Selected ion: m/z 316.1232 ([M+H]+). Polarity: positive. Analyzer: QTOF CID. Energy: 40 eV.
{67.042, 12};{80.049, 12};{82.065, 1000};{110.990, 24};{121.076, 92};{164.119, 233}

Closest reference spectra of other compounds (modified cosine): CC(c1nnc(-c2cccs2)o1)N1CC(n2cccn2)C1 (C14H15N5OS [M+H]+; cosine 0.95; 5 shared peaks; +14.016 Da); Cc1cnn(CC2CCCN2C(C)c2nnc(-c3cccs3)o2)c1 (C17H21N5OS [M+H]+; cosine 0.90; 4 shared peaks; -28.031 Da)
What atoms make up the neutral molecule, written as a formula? C15H17N5OS
Determine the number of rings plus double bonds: 10
Annotated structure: Cc1cnn(C2CN(C(C)c3nnc(-c4cccs4)o3)C2)c1
